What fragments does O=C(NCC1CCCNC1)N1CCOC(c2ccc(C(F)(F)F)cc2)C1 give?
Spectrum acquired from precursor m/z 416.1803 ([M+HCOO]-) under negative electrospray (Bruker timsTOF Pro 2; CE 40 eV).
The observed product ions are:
(174.0285,25)|(187.0375,100) <C9H6F3O->|(230.0771,18)
CCS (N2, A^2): 211.6
